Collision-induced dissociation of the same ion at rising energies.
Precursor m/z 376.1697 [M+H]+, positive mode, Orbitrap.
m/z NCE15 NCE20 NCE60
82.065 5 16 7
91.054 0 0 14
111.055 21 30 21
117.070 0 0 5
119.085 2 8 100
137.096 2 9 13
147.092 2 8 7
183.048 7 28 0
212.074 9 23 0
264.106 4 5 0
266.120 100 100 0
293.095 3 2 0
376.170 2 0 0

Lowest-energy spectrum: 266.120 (C14H20NO2S+) on top. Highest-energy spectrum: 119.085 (C9H11+) on top.
- What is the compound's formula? C19H25N3O3S
- Give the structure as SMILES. Cc1cnc(OC2CCN(S(=O)(=O)c3c(C)cc(C)cc3C)CC2)nc1
